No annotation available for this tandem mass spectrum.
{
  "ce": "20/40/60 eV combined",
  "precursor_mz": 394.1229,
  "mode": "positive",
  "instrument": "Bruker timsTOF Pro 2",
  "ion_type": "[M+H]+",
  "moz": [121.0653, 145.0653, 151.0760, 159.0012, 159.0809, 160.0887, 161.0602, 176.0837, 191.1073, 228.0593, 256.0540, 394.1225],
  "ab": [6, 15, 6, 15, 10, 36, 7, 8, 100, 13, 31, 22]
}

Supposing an [M+H]+ ion, M works out to 394.1229 - 1.0073 = 393.1156 Da.
Searched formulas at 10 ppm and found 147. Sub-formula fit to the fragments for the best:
C21H17ClFN5 -0.1 ppm, 100%
C14H19N9OS2 +0.6 ppm, 100%
C16H14F3N7O2 -1.2 ppm, 100%
C20H21ClFNO4 +3.3 ppm, 100%
Both C20H21ClFNO4 and C21H17ClFN5 annotate the same product ions, yet the formula is C20H21ClFNO4 (+3.3 ppm, RDBE 10).
Identify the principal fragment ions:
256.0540 C12H12ClFNO2+, loss of C8H10O2
228.0593 C11H12ClFNO+, loss of C9H10O3
161.0602 C10H9O2+, loss of C10H13ClFNO2
159.0809 C11H11O+, loss of C9H11ClFNO3
159.0012 C7H5ClFO+, loss of C13H17NO3
145.0653 C10H9O+, loss of C10H13ClFNO3
121.0653 C8H9O+, loss of C12H13ClFNO3
The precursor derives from 2-(2-chloro-4-fluorophenoxy)-1-[2-(3,4-dimethoxyphenyl)pyrrolidin-1-yl]ethan-1-one (C20H21ClFNO4), SMILES COc1ccc(C2CCCN2C(=O)COc2ccc(F)cc2Cl)cc1OC.
